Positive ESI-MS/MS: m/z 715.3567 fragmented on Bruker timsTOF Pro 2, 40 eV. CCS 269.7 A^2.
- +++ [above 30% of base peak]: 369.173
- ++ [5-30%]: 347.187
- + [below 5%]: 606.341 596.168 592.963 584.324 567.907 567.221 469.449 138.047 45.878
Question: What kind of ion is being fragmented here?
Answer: [2M+Na]+
Question: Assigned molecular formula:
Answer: C18H26N4OS
Question: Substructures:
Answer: amide, pyrazole, thiazole
Question: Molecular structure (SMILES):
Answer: Cc1nc(C)c(C(C)NC(=O)c2cc(C3CC3)nn2C(C)(C)C)s1
